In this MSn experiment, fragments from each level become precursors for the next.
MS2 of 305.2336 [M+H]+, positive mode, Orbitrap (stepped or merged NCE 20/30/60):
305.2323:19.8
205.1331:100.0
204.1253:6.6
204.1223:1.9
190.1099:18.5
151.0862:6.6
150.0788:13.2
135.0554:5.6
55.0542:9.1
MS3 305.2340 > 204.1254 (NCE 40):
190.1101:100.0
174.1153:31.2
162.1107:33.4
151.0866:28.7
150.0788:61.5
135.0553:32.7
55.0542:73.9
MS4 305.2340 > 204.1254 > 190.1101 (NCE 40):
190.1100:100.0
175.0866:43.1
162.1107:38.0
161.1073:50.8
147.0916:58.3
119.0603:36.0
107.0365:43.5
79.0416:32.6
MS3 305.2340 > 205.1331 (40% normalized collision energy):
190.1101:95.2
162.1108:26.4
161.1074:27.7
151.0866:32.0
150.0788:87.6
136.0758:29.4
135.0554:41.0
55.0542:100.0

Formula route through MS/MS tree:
C17H29N4O+ -(C5H13N2)-> C12H16N2O+ -(CH2)-> C11H14N2O+
C17H29N4O+ -(C5H12N2)-> C12H17N2O+
- Composition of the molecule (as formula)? C17H28N4O
- Candidate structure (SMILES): C1CN(c2ccc(N)c(OC)c2)CCC1N1CCN(C)CC1
